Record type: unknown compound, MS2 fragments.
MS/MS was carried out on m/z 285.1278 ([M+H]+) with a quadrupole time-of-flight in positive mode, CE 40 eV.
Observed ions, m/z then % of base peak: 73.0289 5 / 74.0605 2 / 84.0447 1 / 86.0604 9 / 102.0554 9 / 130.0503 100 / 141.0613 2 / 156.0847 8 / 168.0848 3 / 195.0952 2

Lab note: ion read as [M+H]+, so M = 285.1278 - 1.0073 = 284.1205 Da.
Considering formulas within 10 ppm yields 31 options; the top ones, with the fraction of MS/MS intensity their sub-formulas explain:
C8H15F3N6O2 -1.2 ppm, 100%
C9H19F2N4O2P -3.0 ppm, 100%
C13H20N2O3S +3.7 ppm, 100%
C10H18F2N2O5 +7.6 ppm, 100%
C8H18F2N6OS -9.0 ppm, 100%
Candidates C13H20N2O3S and C8H15F3N6O2 explain the spectrum equally; C13H20N2O3S is correct (+3.7 ppm, RDBE 5).
Proposed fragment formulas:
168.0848 C9H14NS+, loss of C4H7NO3
156.0847 C8H14NS+, loss of C5H7NO3
130.0503 C5H8NO3+, loss of C8H13NS
102.0554 C4H8NO2+, loss of C9H13NOS
86.0604 C4H8NO+, loss of C9H13NO2S
73.0289 C3H5O2+, loss of C10H16N2OS
Suggested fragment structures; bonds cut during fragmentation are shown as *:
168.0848 *CC(*)c1nc(C(C)(C)C)cs1
156.0847 *C(*)c1nc(C(C)(C)C)cs1
130.0503 *CN(CCO*)CC(=O)O
86.0604 *C1CN(*)CCO1
Candidate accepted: CC(C)(C)c1csc(C2CN(CC(=O)O)CCO2)n1, C13H20N2O3S.
